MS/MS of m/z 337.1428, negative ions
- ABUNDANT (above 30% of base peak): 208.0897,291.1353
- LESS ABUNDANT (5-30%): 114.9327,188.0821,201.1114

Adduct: [M+HCOO]-
Neutral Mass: 292.1448
Formula: C13H17FN6O
Fragments: 291.1353 C13H16FN6O-, 208.0897 C10H11FN3O-, 188.0821 C10H10N3O-
Neutral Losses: CH2O2 (formic acid from the adduct) to 291.1353
Smiles: CCc1ncnc(N2CCC(O)(Cn3ccnn3)C2)c1F
Instrument: Bruker timsTOF Pro 2
Collision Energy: 20 eV
Ccs: 178.9
